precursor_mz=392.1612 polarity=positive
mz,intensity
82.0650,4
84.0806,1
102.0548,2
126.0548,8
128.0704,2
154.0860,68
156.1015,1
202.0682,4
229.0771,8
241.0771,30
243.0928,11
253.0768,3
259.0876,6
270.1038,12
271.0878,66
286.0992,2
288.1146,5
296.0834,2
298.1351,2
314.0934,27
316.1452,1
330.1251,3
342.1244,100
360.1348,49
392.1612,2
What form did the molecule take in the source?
[M+H]+
Possible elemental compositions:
C17H24F3N3O2S (-0.5 ppm), C19H22FN3O5 (-1.1 ppm), C18H28F2NO2PS (-1.8 ppm), C13H26N7O3PS (-4.1 ppm); 53 CHNOPSFCl formulas within 5 ppm
What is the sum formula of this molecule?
C19H22FN3O5
Predicted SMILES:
CCOC(=O)N1CCC(Nc2c(C(=O)OC)c(=O)[nH]c3ccc(F)cc23)CC1
Compound:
METHYL 4-{[1-(ETHOXYCARBONYL)PIPERIDIN-4-YL]AMINO}-6-FLUORO-2-OXO-1,2-DIHYDROQUINOLINE-3-CARBOXYLATE
MS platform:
Orbitrap ID-X
CE:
30% (normalized)
